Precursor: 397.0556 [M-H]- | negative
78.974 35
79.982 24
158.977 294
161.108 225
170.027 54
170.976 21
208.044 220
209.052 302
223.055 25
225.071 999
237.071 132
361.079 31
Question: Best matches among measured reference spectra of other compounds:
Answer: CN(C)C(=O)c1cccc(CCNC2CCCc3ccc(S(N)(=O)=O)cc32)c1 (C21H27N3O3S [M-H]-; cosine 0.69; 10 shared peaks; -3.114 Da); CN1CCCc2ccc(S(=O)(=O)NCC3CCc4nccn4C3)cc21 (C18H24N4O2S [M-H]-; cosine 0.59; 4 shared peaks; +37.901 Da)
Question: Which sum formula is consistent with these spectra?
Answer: C18H20Cl2N2O2S
Question: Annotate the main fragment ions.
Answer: 237.071 C11H13N2O2S-, 208.044 C10H10NO2S-, 158.977 C7H5Cl2-
Question: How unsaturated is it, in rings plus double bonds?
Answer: 9
Question: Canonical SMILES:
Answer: NS(=O)(=O)c1ccc2c(c1)C(NCCc1cc(Cl)cc(Cl)c1)CCC2
Question: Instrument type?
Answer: Bruker timsTOF Pro 2
Question: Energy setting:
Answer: 40 eV
Question: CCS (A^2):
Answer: 196.1
